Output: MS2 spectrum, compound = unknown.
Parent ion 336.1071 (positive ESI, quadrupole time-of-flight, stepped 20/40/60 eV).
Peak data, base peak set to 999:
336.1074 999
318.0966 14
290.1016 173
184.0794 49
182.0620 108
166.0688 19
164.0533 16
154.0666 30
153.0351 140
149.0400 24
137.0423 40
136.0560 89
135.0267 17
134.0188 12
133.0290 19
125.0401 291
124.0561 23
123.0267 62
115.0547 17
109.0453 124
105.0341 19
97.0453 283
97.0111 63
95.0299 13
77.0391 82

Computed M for [M+H]+: 336.1071 - 1.0073 = 335.0998
Mass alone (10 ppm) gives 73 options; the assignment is C17H18FNO3S, error +2.0 ppm, RDBE 9.
Peak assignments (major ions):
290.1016 C16H17FNOS+, loss of formic acid (or H2O + CO) (CH2O2)
182.0620 C9H9FNO2+, loss of C8H10OS
153.0351 C8H6FO2+, loss of C9H13NOS
136.0560 C8H7FN+, loss of C9H12O3S
125.0401 C7H6FO+, loss of C10H13NO2S
109.0453 C7H6F+, loss of C10H13NO3S; fluorobenzyl
97.0453 C6H6F+, loss of C11H13NO3S
Rough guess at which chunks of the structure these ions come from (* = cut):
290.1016 *C(c1ccccc1F)N1CC(CO)C(c2ccsc2)C1
153.0351 *C(C(=O)O)c1ccccc1F
109.0453 *C(*)c1ccccc1F
97.0453 *c1ccccc1F
Confirmed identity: 2-(2-fluorophenyl)-2-[(3S,4R)-3-(hydroxymethyl)-4-(thiophen-3-yl)pyrrolidin-1-yl]acetic acid, C17H18FNO3S, O=C(O)C(c1ccccc1F)N1CC(CO)C(c2ccsc2)C1
